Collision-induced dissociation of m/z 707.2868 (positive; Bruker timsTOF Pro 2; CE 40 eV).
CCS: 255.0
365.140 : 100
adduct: [2M+Na]+
formula: C18H19FN4O2
